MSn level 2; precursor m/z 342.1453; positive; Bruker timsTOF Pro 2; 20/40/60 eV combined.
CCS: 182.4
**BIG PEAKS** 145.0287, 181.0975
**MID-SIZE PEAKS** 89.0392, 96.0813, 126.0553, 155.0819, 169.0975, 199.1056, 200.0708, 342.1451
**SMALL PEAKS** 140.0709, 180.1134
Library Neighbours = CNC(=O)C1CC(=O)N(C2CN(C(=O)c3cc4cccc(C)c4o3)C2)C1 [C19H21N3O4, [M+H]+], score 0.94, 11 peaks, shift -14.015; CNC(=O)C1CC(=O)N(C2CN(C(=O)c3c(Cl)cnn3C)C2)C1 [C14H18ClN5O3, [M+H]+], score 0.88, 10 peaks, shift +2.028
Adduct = [M+H]+
Candidate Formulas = C18H19N3O4 (+1.4 ppm), C13H20ClN7O2 (+3.9 ppm), C12H28N3O2PS2 (+5.8 ppm); 57 CHNOPSFCl formulas within 10 ppm
Formula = C18H19N3O4
Smiles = CNC(=O)C1CC(=O)N(C2CN(C(=O)c3cc4ccccc4o3)C2)C1
Name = 1-[1-(1-benzofuran-2-carbonyl)azetidin-3-yl]-N-methyl-5-oxopyrrolidine-3-carboxamide
